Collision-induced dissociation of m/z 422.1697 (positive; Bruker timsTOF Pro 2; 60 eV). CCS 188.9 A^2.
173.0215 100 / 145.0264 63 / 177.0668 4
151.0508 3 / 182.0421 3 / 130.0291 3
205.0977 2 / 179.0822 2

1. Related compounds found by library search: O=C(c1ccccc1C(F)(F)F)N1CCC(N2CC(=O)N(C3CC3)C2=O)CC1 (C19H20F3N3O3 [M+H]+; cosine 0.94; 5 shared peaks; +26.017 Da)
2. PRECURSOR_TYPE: [M+H]+
3. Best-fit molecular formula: C21H22F3N3O3
4. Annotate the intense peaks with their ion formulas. 173.0215 C8H4F3O+, 145.0264 C7H4F3+
5. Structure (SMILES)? CCOC(=O)c1ccc(N2CCCN(C(=O)c3ccccc3C(F)(F)F)CC2)nc1
6. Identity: ethyl 6-{4-[2-(trifluoromethyl)benzoyl]-1,4-diazepan-1-yl}pyridine-3-carboxylate
